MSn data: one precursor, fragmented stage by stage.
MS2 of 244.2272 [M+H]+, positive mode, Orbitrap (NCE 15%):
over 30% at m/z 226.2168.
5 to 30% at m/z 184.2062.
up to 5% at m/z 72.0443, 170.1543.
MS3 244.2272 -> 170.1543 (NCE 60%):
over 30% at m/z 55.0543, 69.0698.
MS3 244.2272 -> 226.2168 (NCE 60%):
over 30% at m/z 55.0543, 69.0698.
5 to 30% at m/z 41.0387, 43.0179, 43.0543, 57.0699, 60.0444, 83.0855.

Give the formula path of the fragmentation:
C14H30NO2+ -(C4H10O)-> C10H20NO+
C14H30NO2+ -(H2O)-> C14H28NO+
Question: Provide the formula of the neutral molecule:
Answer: C14H29NO2
Question: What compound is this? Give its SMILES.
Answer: CC(=O)NCCCCCCCCCC(C)(C)O
